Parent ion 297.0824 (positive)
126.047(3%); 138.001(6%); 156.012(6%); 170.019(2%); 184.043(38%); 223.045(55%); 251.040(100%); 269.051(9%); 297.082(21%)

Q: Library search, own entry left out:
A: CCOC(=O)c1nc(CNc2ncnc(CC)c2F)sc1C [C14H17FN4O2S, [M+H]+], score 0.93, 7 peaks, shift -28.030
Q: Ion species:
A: [M+H]+
Q: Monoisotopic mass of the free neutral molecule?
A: 296.0743
Q: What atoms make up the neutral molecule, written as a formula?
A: C12H13FN4O2S
Q: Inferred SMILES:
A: CCOC(=O)c1nc(CNc2cc(F)ncn2)sc1C
Q: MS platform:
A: Bruker timsTOF Pro 2
Q: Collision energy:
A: 20 eV
Q: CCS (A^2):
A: 163.4
